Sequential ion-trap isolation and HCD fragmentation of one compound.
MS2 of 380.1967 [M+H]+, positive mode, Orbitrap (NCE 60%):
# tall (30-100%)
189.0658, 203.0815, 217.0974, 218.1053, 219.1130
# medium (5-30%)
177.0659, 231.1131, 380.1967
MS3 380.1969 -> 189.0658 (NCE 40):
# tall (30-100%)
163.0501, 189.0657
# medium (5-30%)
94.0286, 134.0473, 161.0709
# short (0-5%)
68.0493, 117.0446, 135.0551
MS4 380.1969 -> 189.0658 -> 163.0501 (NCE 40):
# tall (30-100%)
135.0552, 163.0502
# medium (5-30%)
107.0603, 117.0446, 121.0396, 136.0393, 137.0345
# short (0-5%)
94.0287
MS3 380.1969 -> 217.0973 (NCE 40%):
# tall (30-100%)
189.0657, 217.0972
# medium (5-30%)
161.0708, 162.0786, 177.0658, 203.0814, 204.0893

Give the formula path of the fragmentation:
C22H26N3O3+ -(C12H17NO)-> C10H9N2O2+ -(C2H2)-> C8H7N2O2+
C22H26N3O3+ -(C10H13NO)-> C12H13N2O2+
{"formula": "C22H25N3O3", "smiles": "c12cc3c(cc1n(CC(=O)Nc1ccc(CC)cc1)c(C(C)C)n2)OCCO3"}
